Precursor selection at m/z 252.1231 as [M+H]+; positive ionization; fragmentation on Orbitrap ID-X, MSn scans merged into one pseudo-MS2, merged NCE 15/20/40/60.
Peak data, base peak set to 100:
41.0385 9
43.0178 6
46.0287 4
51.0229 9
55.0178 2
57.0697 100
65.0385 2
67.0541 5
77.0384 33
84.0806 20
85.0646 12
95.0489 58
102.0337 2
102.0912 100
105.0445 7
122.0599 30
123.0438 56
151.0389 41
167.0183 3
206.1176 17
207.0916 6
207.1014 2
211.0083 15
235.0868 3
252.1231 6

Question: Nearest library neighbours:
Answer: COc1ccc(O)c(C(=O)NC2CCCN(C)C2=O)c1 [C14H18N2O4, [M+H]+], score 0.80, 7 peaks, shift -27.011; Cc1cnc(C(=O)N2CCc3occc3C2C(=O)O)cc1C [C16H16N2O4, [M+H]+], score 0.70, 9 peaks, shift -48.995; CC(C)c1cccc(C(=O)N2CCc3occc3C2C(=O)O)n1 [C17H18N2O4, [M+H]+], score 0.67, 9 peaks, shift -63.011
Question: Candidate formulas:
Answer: C13H17NO4 (+0.3 ppm), C8H18ClN5O2 (+3.7 ppm), C10H18FNO5 (-4.3 ppm), C7H18N5O3P (+4.4 ppm); 5 CHNOPSFCl formulas within 5 ppm
Question: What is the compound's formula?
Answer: C13H17NO4
Question: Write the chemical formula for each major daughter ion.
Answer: 102.0912 C5H12NO+; 95.0489 C6H7O+; 57.0697 C4H9+
Question: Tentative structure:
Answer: CC(C)(C)C(=O)NC(C(=O)O)c1ccc(O)cc1
